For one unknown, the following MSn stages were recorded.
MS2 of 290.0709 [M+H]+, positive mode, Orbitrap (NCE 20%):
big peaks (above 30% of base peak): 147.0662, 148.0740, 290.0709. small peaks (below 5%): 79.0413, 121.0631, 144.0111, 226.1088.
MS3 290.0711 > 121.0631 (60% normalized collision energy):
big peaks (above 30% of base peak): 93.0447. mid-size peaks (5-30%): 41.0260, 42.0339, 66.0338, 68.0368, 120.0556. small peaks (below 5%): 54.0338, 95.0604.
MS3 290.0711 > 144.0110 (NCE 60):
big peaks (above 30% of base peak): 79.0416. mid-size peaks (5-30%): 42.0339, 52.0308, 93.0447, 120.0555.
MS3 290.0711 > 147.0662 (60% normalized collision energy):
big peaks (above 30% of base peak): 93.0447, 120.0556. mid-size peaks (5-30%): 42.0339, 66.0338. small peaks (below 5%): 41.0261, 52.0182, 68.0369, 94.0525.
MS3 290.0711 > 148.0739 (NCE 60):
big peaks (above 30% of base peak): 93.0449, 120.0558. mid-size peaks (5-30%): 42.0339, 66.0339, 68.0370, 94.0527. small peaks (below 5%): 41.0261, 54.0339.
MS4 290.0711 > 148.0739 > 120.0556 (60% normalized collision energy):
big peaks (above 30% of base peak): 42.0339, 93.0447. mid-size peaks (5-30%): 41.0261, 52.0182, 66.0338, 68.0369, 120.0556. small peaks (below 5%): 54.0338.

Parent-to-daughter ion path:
C12H12N5O2S+ -(C7H6N4)-> C5H6NO2S+
C12H12N5O2S+ -(C5H5NO2S)-> C7H7N4+
C12H12N5O2S+ -(C5H4NO2S)-> C7H8N4+ -(CH2N)-> C6H6N3+
Assigned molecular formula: C12H11N5O2S. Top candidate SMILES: Cc1cnn2cc(NS(=O)(=O)c3cccnc3)cnc12.
